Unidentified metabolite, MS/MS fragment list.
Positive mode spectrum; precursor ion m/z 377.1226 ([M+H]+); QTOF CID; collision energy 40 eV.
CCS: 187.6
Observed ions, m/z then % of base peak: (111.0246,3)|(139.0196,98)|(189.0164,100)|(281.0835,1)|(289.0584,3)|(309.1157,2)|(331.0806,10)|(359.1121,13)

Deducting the [M+H]+ adduct from the precursor gives 377.1226 - 1.0073 = 376.1153 Da.
Within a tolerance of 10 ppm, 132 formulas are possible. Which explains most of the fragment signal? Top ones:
C20H19ClF2N2O -0.2 ppm, 100%
C19H19F2N2O2P +0.3 ppm, 100%
C13H21FN6O2S2 +0.5 ppm, 100%
C18H15F3N4O2 +1.6 ppm, 100%
C12H17FN6O7 +2.8 ppm, 100%
Same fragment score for C18H15F3N4O2 and C12H17FN6O7; reported formula C18H15F3N4O2 (error +1.6 ppm, RDBE 12).
The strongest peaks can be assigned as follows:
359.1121 C18H14F3N4O+, loss of water (H2O)
331.0806 C16H10F3N4O+, loss of C2H6O
189.0164 C8H4F3O2+, loss of C10H12N4
139.0196 C7H4FO2+, loss of C11H12F2N4
Structural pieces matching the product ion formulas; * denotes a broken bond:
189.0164 *C(=O)c1ccc(OC(F)F)c(F)c1
139.0196 *Oc1ccc(C(*)=O)cc1F
Final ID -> FC(F)Oc1ccc(C(=O)Nc2ccccc2-c2nc(CC)n[nH]2)cc1F | C18H15F3N4O2
